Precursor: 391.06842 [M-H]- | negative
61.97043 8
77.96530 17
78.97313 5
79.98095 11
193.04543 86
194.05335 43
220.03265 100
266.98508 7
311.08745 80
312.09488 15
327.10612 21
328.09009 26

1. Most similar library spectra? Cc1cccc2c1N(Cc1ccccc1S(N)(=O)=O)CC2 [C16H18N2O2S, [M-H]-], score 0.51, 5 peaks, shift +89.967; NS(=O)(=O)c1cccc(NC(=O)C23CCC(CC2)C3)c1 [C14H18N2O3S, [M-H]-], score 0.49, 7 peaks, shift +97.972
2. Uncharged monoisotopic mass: 392.0755
3. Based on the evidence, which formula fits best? C17H14F2N4O3S
4. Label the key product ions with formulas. 312.09488 C17H12F2N3O-, 311.08745 C17H11F2N3O-, 220.03265 C10H4F2N3O-, 194.05335 C9H6F2N3-, 77.96530 NO2S-
5. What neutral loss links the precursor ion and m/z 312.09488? HNO2S
6. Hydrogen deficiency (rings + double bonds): 12
7. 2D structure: NS(=O)(=O)Cc1ccc(C(=O)Nc2cc(-c3cc(F)cc(F)c3)[nH]n2)cc1
8. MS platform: Orbitrap ID-X
9. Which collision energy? 45% (normalized)
